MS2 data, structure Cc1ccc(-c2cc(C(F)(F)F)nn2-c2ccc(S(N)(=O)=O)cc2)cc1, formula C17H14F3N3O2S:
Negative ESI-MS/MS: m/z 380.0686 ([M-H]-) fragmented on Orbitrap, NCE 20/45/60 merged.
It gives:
high, >30%:
380.067
mid, 5-30%:
68.995, 179.042, 247.111, 276.093, 296.099, 316.105
low, <5%:
159.036
